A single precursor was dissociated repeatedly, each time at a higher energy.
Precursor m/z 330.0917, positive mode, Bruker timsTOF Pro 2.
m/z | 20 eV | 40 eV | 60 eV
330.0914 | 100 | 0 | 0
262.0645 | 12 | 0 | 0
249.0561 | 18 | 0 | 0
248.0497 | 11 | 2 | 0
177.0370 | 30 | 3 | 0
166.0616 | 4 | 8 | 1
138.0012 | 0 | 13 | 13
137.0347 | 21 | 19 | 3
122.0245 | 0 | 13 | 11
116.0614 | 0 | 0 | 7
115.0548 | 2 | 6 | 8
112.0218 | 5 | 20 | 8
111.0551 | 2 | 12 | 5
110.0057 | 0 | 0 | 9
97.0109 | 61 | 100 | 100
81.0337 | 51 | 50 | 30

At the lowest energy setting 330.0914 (C16H16N3O3S+) is the base peak; at the highest, 97.0109 (C5H5S+) is.
1. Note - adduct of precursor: [M+H]+
2. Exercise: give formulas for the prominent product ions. 262.0645 C12H12N3O2S+, 248.0497 C11H10N3O2S+, 177.0370 C10H9OS+, 138.0012 C6H4NOS+, 137.0347 C6H5N2O2+, 122.0245 C6H4NO2+, 112.0218 C5H6NS+, 111.0551 C5H7N2O+
3. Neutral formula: C16H15N3O3S
4. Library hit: N-[(furan-2-yl)methyl]-1-methyl-6-oxo-N-[(thiophen-2-yl)methyl]-1,6-dihydropyridazine-3-carboxamide
5. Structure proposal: c1cc(=O)n(C)nc1C(=O)N(Cc1ccco1)Cc1cccs1
